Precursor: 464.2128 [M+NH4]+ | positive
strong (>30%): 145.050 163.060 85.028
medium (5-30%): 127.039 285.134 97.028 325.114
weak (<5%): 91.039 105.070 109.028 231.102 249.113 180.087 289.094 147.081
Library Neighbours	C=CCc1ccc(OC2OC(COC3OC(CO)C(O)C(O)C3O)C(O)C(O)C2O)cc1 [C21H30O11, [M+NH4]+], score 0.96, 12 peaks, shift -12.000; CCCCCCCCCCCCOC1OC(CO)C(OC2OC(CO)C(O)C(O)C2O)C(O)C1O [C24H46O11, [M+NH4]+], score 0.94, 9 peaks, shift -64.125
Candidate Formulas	C20H30O11 (+0.4 ppm), C14H23FN10O6 (+0.8 ppm), C15H31ClN4O9 (+2.3 ppm), C25H26N4O2S (+3.0 ppm), C14H32ClN6O6P (-4.4 ppm); 102 CHNOPSFCl formulas within 5 ppm
Formula	C20H30O11
Precursor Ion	C20H34NO11+
Fragments	163.060 C6H11O5+; 145.050 C6H9O4+; 85.028 C4H5O2+
Smiles	OCC1OC(OC2C(OCCc3ccccc3)OC(CO)C(O)C2O)C(O)C(O)C1O
Name	Phenethyl sophoroside
Instrument	Orbitrap ID-X
Collision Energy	NCE 20
